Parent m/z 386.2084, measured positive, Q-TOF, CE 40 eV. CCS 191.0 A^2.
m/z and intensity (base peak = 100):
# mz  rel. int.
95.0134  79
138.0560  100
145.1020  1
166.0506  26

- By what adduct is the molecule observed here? [M+H]+
- Neutral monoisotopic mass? 385.2002
- formula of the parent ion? C21H28N3O4+
- Give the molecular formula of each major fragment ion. 166.0506 C8H8NO3+; 138.0560 C7H8NO2+; 95.0134 C5H3O2+
- State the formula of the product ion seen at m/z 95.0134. C5H3O2+
- Neutral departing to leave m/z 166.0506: C13H20N2O
- Top-ranked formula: C21H27N3O4
- Unsaturation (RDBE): 10
- Substructures: amide, pyridine, furan
- Structure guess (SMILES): CC1CCC(Oc2cc(CNC(=O)CN(C)C(=O)c3ccco3)ccn2)CC1
